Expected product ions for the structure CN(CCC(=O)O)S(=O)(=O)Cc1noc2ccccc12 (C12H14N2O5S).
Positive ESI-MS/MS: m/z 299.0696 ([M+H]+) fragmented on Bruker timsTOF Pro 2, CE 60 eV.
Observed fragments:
#ProductMz  Relative intensity  ion
75.024  0.08
77.040  1.00  C6H5+
78.035  0.11
102.035  0.56  C7H4N+
104.050  0.37  C7H6N+
105.034  0.09
120.043  0.03  C7H6NO+
130.040  0.11
132.045  0.20  C8H6NO+
Collision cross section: 158.9
